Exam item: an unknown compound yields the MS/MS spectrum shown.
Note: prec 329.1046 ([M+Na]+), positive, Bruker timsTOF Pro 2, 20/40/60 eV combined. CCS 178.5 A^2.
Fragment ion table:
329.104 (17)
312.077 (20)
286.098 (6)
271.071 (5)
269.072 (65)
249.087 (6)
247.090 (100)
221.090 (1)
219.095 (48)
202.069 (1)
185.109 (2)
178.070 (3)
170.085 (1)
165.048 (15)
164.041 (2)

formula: C14H18N4O2S
smiles: O=C(NC(N)=O)C(Sc1nc(C)cc(C)c1C#N)C(C)C
name: {2-[(3-cyano-4,6-dimethylpyridin-2-yl)sulfanyl]-3-methylbutanoyl}urea
